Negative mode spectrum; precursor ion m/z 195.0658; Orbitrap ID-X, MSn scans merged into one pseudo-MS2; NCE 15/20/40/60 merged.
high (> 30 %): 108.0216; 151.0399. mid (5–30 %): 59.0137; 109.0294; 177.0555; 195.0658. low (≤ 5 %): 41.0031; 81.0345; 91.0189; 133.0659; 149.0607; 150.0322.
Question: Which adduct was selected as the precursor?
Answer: [M-H]-
Question: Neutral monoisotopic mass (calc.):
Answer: 196.0736
Question: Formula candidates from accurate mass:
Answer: C8H14F2OS (-1.4 ppm), C5H13ClN4O2 (+1.9 ppm), C10H12O4 (-2.5 ppm), C11H13FS (+4.5 ppm)
Question: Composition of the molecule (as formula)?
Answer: C10H12O4
Question: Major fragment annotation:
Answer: 177.0555 C10H9O3-, 151.0399 C8H7O3-, 150.0322 C8H6O3-, 109.0294 C6H5O2-, 108.0216 C6H4O2-
Question: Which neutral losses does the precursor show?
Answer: H2O (water) to 177.0555
Question: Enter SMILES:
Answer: CC(O)CC(=O)c1cc(O)ccc1O
Question: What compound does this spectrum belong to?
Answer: 1-(2,5-dihydroxyphenyl)-3-hydroxybutan-1-one
